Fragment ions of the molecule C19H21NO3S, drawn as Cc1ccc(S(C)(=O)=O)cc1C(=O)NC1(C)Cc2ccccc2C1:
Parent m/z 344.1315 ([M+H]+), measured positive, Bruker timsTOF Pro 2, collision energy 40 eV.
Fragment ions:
LARGE (over 30%)	131.086; 197.027; 214.053
MEDIUM (5 to 30%)	78.985; 91.055; 107.049; 116.062; 118.065; 129.070; 136.076; 169.032; 171.048
SMALL (up to 5%)	93.070; 115.054; 119.049
CCS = 185.5
